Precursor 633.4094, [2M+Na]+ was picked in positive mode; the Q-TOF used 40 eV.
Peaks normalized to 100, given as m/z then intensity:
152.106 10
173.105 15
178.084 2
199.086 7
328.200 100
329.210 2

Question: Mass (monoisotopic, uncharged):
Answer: 305.2103
Question: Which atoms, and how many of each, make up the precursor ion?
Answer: C34H54N6NaO4+
Question: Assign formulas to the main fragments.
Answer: 328.200 C17H27N3NaO2+, 199.086 C12H11N2O+, 173.105 C9H14N2Na+, 152.106 C7H15NNaO+
Question: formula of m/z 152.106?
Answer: C7H15NNaO+
Question: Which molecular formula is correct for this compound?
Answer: C17H27N3O2
Question: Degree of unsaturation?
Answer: 6
Question: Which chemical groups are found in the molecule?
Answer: alcohol; urea; pyridine
Question: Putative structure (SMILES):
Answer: C(NC(=O)NC1CCCCC1CO)(c1ccccn1)C(C)C
